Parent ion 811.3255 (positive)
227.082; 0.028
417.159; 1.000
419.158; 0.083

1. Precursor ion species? [2M+Na]+
2. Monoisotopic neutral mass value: 394.1675
3. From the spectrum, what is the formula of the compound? C18H26N4O4S
4. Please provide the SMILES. CCOc1ccccc1-c1noc(CN2CCCCC2CNS(C)(=O)=O)n1
5. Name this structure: N-[(1-{[3-(2-ethoxyphenyl)-1,2,4-oxadiazol-5-yl]methyl}piperidin-2-yl)methyl]methanesulfonamide
6. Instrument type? Bruker timsTOF Pro 2
7. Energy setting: 40 eV
8. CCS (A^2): 264.3
